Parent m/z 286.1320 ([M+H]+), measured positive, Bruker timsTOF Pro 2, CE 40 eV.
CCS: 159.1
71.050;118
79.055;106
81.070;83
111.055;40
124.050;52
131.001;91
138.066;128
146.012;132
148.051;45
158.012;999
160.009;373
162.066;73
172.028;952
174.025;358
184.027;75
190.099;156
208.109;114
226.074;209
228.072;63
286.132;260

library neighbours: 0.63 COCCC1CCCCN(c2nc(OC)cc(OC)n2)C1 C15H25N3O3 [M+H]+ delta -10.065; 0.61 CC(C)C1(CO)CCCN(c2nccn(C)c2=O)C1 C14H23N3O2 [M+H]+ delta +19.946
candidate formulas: C10H23NO6S (+0.4 ppm), C13H20ClN3O2 (+1.1 ppm), C8H21Cl2N7 (+4.1 ppm); 21 CHNOPSFCl formulas within 10 ppm
formula: C13H20ClN3O2
groups: aryl chloride
smiles: CCCOC1CCCN(c2cn[nH]c(=O)c2Cl)CC1
